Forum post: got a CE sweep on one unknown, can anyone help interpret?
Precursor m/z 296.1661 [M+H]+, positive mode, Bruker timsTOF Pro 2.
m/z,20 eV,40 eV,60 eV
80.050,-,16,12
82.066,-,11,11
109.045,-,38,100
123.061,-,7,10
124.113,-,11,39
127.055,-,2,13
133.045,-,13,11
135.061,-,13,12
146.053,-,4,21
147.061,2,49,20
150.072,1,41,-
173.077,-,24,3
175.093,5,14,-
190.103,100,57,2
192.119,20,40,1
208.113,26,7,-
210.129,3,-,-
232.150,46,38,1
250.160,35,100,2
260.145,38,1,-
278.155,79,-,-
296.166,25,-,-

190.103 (C12H13FN+) is most intense at low collision energy but is overtaken by 109.045 (C7H6F+) at high collision energy.
fragments: 278.155 C16H21FNO2+, 260.145 C16H19FNO+, 250.160 C15H21FNO+, 232.150 C15H19FN+, 208.113 C12H15FNO+, 192.119 C12H15FN+, 190.103 C12H13FN+, 175.093 C12H12F+
formula: C16H22FNO3
smiles: CC(C)(O)C(=O)N1CCC(O)(Cc2cccc(F)c2)CC1
